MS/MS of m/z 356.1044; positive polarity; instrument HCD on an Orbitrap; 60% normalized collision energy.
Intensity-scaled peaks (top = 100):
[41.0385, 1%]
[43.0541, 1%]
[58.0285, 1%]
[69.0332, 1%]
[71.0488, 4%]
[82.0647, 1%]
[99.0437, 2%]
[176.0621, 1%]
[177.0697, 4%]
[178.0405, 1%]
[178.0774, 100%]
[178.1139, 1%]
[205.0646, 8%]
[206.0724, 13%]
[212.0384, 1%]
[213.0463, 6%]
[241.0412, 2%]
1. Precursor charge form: [M+H]+
2. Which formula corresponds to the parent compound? C20H18ClNO3
3. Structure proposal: O=C(NCc1oc2ccc(Cl)cc2c1-c1ccccc1)C1CCOC1
4. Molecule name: N-[(5-chloro-3-phenyl-1-benzofuran-2-yl)methyl]oxolane-3-carboxamide
